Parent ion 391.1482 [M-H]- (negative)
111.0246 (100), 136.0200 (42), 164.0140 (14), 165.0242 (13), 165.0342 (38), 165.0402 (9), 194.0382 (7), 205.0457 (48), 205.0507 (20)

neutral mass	392.1548
formula	C20H22F2N2O4
precursor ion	C20H21F2N2O4-
fragments	165.0342 C12H5O-, 136.0200 C7H3FNO-, 111.0246 C6H4FO-
rdbe	10
smiles	COCC1CN(C(=O)NCc2ccc(Oc3ccccc3F)c(F)c2)CCO1
instrument	Bruker timsTOF Pro 2
collision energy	60 eV
ccs	200.0
